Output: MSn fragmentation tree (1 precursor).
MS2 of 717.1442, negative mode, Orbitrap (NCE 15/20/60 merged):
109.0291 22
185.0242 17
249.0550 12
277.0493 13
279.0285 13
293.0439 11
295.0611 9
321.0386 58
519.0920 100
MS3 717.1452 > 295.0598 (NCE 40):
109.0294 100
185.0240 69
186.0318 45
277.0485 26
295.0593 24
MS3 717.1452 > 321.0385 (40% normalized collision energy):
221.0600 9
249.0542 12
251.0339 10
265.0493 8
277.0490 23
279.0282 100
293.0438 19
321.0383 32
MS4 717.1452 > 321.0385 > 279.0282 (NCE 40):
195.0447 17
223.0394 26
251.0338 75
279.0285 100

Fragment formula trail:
C36H29O16- -(C19H18O11)-> C17H11O5-
C36H29O16- -(C18H20O10)-> C18H9O6- -(C2H2O)-> C16H7O5-
- Ionized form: [M-H]-
- So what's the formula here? C36H30O16
- Structure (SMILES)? O=C(C=Cc1ccc(O)c2c1C(C(=O)OC(Cc1ccc(O)c(O)c1)C(=O)O)C(c1ccc(O)c(O)c1)O2)OC(Cc1ccc(O)c(O)c1)C(=O)O
- Compound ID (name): Salvianolic acid B
- What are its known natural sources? Salvia miltiorrhiza, Salvia yunnanensis, among others
